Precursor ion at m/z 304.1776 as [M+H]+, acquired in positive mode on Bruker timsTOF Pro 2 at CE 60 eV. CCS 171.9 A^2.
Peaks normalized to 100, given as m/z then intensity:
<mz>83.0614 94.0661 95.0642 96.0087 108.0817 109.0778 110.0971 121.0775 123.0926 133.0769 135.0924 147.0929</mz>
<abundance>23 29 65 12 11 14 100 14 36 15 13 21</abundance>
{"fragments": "123.0926 C7H11N2+, 110.0971 C7H12N+, 94.0661 C6H8N+", "formula": "C15H21N5O2", "smiles": "CN1CCCC(CNC(=O)c2ccon2)C1c1cncn1C"}
